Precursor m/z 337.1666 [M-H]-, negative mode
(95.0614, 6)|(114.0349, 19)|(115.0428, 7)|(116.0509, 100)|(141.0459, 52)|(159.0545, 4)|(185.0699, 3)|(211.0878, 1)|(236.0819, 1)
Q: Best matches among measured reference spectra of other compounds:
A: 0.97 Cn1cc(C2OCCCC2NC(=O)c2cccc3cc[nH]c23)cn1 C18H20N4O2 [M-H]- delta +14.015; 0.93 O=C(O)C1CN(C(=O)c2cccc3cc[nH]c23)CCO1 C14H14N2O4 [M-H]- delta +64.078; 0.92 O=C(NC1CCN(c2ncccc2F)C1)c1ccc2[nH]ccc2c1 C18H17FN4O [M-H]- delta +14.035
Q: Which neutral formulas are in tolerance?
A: C19H22N4O2 (-1.2 ppm), C12H27N4O5P (+5.8 ppm), C7H19F5N10 (+7.2 ppm); 36 CHNOPSFCl formulas within 10 ppm
Q: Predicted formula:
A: C19H22N4O2
Q: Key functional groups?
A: amide, benzene ring, indole, pyrazole
Q: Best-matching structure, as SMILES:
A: O1CCCC(NC(=O)c2cccc3cc[nH]c23)C1c1cnn(CC)c1
Q: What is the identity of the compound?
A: N-[(2R,3S)-2-(1-ethyl-1H-pyrazol-4-yl)oxan-3-yl]-1H-indole-7-carboxamide
Q: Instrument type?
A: Bruker timsTOF Pro 2
Q: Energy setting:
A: 60 eV
Q: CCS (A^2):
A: 180.5
